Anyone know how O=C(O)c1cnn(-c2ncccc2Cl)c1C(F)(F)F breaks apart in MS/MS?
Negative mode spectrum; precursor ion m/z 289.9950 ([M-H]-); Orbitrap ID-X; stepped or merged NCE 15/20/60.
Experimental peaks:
- Large (over 30%): 246.004
- Medium (5 to 30%): 205.992, 170.015, 91.030
- Small (up to 5%): 225.998, 127.006
